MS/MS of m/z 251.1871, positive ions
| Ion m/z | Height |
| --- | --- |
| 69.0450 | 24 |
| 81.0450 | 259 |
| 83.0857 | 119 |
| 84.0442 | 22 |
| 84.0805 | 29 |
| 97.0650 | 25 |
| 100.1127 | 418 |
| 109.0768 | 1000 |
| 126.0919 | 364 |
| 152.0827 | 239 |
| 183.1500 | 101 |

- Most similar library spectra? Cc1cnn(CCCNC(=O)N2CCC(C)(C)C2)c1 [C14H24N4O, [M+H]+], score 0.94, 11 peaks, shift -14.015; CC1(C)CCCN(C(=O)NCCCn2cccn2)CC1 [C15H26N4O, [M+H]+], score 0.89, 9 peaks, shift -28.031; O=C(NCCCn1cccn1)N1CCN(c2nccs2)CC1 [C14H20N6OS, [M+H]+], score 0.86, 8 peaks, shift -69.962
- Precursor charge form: [M+H]+
- Monoisotopic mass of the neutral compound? 250.1794
- Possible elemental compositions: C13H22N4O (+1.8 ppm), C10H23FN4O2 (-2.7 ppm), C11H27N2O2P (-4.8 ppm), C12H27ClN2O (-5.5 ppm); 5 CHNOPSFCl formulas within 10 ppm
- Which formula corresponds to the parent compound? C13H22N4O
- Annotated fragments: 152.0827 C7H10N3O+; 126.0919 C7H12NO+; 109.0768 C6H9N2+; 100.1127 C6H14N+; 81.0450 C4H5N2+
- What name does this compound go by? 4-methyl-N-[3-(1H-pyrazol-1-yl)propyl]piperidine-1-carboxamide
- Elucidated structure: CC1CCN(C(=O)NCCCn2cccn2)CC1
- Instrument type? Bruker timsTOF Pro 2
- Collision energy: 40 eV
- CCS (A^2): 159.9
